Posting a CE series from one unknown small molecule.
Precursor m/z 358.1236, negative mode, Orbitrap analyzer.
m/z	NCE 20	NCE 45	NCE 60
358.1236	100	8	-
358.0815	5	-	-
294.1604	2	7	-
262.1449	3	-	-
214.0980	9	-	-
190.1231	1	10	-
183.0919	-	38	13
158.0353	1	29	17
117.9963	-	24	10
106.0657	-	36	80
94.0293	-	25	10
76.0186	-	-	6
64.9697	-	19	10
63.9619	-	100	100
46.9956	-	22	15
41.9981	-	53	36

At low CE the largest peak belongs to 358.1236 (C18H20N3O3S-); by high CE, 63.9619 (O2S-) is largest.
{"adduct": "[M-H]-", "formula": "C18H21N3O3S", "smiles": "CN(c1ccccc1)c1ccc(C(=O)NC2CCS(=O)(=O)CC2)cn1"}
